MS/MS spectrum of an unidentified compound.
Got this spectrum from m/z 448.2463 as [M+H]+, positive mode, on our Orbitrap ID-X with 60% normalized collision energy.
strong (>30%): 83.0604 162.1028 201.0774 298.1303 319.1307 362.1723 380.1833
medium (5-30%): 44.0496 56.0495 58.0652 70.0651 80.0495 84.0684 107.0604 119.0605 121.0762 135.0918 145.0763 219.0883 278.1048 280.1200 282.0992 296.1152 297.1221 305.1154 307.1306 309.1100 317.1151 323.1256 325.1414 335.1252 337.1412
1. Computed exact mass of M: 447.2383
2. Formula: C24H29N7O2
3. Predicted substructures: ketone, secondary amine, aniline nitrogen, pyridine, piperazine, pyrimidine
4. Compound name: Palbociclib
5. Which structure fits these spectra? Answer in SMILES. CC(=O)c1c(C)c2cnc(Nc3ccc(N4CCNCC4)cn3)nc2n(C2CCCC2)c1=O
